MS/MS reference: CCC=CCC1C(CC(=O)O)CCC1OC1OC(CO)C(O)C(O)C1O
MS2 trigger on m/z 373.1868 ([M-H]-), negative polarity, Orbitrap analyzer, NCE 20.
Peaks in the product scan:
- 59.014/397
- 71.014/317
- 89.024/544
- 101.024/306
- 113.024/199
- 119.035/331
- 193.123/502
- 373.185/1000
